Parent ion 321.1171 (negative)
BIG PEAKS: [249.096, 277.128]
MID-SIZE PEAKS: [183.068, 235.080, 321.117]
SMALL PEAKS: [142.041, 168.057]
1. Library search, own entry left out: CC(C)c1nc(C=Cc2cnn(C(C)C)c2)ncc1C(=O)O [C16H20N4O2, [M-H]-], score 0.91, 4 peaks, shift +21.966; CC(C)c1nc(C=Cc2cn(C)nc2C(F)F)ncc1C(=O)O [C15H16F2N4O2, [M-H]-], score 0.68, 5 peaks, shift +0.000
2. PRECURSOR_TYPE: [M-H]-
3. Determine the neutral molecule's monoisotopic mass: 322.1241
4. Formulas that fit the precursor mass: C15H16F2N4O2 (+0.8 ppm), C15H24F2OS2 (+2.2 ppm), C9H22Cl2F2N6 (-2.3 ppm), C16H25Cl2FO (-7.1 ppm), C11H12F2N10 (+9.1 ppm); 53 CHNOPSFCl formulas within 10 ppm
5. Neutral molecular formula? C15H16F2N4O2
6. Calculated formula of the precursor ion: C15H15F2N4O2-
7. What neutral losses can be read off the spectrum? CO2 (carbon dioxide) to 277.128
8. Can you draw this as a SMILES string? O=C(O)c1cnc(C=Cc2cnn(CC(F)F)c2)nc1C(C)C
9. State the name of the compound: 2-{2-[1-(2,2-difluoroethyl)-1H-pyrazol-4-yl]ethenyl}-4-(propan-2-yl)pyrimidine-5-carboxylic acid
10. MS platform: Bruker timsTOF Pro 2
11. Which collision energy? 20/40/60 eV combined
12. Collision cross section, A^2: 188.2
